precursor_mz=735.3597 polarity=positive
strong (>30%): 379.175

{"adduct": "[2M+Na]+", "formula": "C19H24N4O3", "fragments": "379.175 C19H24N4NaO3+", "instrument": "Bruker timsTOF Pro 2", "collision_energy": "20 eV", "ccs": "269.2"}
